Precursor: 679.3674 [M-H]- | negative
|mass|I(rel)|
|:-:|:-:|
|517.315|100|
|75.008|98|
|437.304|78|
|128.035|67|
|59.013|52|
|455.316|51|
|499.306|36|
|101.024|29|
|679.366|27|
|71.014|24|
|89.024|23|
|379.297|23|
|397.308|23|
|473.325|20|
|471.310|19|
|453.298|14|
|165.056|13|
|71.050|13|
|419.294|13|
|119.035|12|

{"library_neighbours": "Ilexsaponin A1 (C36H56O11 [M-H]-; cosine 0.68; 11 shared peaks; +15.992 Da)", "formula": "C36H56O12", "precursor_ion": "C36H55O12-", "fragments": "517.315 C30H45O7-; 455.316 C29H43O4-; 437.304 C29H41O3-; 75.008 C2H3O3-; 59.013 C2H3O2-", "neutral_losses": "C6H10O5 (an anhydrohexose) to 517.315", "diagnostic_ions": "59.013 = acetate or sugar cross-ring ion", "class": "Lipids and lipid-like molecules > Prenol lipids > Terpene glycosides", "np_class": "Terpenoids; Triterpenoids", "smiles": "CC1CCC2(C(=O)OC3OC(CO)C(O)C(O)C3O)CCC3(C)C(=CCC4C5(C)CC(O)C(O)C(C)(C(=O)O)C5CCC43C)C2C1(C)O", "name": "Suavissimoside R1", "main_family": "Rosaceae", "instrument": "Orbitrap ID-X", "collision_energy": "NCE 45%"}
